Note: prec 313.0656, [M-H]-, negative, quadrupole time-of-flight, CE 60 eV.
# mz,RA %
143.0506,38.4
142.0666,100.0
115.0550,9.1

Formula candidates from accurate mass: C16H14N2O3S (+1.2 ppm), C13H12F6O2 (-4.1 ppm), C12H14N2O8 (-6.8 ppm), C16H14F4S (-7.5 ppm), C10H14ClF3N4O2 (-9.1 ppm); 67 CHNOPSFCl formulas within 10 ppm. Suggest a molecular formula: C16H14N2O3S. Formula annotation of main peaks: 143.0506 C10H7O-, 115.0550 C9H7-. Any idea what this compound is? 2-(naphthalen-2-yloxy)-N-[(2-oxo-2,3-dihydro-1,3-thiazol-4-yl)methyl]acetamide. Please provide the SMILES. O=C(COc1ccc2ccccc2c1)NCc1csc(=O)[nH]1.
